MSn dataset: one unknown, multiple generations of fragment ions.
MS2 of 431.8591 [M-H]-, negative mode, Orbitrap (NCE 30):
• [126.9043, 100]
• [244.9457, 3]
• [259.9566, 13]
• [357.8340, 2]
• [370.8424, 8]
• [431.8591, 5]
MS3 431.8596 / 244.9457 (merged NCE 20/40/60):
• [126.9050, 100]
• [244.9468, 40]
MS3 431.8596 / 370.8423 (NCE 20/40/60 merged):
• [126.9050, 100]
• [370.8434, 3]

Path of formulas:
C9H8I2NO3-, minus CH2INO2 gives C8H6IO-
C9H8I2NO3-, minus CH3NO2 gives C8H5I2O-
{"formula": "C9H9I2NO3", "smiles": "NC(Cc1cc(I)c(O)c(I)c1)C(=O)O", "name": "3,5-Diiodo-L-tyrosine"}
